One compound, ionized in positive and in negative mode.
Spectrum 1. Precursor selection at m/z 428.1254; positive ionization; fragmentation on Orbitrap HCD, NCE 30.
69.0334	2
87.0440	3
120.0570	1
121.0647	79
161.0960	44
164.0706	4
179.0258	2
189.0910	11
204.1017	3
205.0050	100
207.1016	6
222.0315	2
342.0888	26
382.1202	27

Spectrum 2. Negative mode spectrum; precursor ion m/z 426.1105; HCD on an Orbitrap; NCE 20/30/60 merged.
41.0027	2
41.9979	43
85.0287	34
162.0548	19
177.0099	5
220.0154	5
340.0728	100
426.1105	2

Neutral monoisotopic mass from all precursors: 427.1181 from 428.1254 as [M+H]+, 427.1178 from 426.1105 as [M-H]-.
1. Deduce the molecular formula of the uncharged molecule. C23H22ClNO5
2. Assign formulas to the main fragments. from the [M+H]+ precursor, 382.1202 C22H21ClNO3+; 342.0888 C19H17ClNO3+; 205.0050 C11H6ClO2+; 161.0960 C11H13O+; 121.0647 C8H9O+
3. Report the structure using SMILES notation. CC(C)(Oc1ccc(CCNC(=O)c2ccc(-c3ccc(Cl)cc3)o2)cc1)C(=O)O
